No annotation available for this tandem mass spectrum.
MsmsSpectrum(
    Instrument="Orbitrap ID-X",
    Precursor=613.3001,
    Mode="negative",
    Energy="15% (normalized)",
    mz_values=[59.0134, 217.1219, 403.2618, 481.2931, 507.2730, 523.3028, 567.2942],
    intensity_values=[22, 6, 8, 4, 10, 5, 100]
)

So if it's [M+HCOO]-, the molecule itself is 613.3001 - 44.9982 = 568.3019 Da.
Candidates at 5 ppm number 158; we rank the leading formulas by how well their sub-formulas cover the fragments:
C26H41FN6O7 -0.3 ppm, 100%
C30H36N10O2 -0.7 ppm, 100%
C33H44O8 -3.0 ppm, 100%
Parsimony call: C33H44O8 (-3.0 ppm, RDBE 12) beats C30H36N10O2, which covers the fragments equally but needs more heteroatom kinds.
Consistent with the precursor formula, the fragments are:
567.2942 C33H43O8-, loss of formic acid from the adduct (CH2O2)
507.2730 C31H39O6-, loss of C3H6O4
403.2618 C28H35O2-, loss of C6H10O8
217.1219 C14H17O2-, loss of C20H28O8
59.0134 C2H3O2-, loss of C32H42O8; acetate or sugar cross-ring ion
Compound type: Lipids and lipid-like molecules > Steroids and steroid derivatives > Steroid esters
Name: helvolic acid; Formula: C33H44O8; SMILES: CC(=O)OC1CC2(C)C(CCC3C4(C)C=CC(=O)C(C)C4C(OC(C)=O)C(=O)C32C)C1=C(CCC=C(C)C)C(=O)O
